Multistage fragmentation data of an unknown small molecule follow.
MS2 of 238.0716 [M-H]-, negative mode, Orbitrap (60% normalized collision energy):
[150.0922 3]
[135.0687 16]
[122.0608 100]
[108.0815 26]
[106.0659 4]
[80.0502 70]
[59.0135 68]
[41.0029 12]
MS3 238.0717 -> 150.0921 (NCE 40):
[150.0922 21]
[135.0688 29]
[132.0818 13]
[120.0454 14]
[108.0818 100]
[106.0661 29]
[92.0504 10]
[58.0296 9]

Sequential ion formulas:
C11H12NO5- -(C2O4)-> C9H12NO-
formula	C11H13NO5
class	Carbonyl compounds
name	3-[5-acetyl-4-(carboxymethyl)-1H-pyrrol-3-yl]propanoic acid
smiles	OC(=O)Cc1c(CCC(=O)O)c[nH]c1C(C)=O
